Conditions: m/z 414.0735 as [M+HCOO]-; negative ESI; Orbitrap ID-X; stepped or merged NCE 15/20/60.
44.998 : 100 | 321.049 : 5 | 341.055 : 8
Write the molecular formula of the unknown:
C16H14F3N3O2S
Identify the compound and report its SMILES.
CCCNC(=O)CSc1nc(-c2ccco2)cc(C(F)(F)F)c1C#N
